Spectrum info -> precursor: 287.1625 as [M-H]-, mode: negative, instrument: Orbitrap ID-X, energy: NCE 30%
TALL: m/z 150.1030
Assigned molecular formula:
C14H20N6O
Substructure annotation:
amide, piperidine, imidazole
Annotated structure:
CCn1cc(CC(=O)N2CCCC(c3ncc[nH]3)C2)nn1
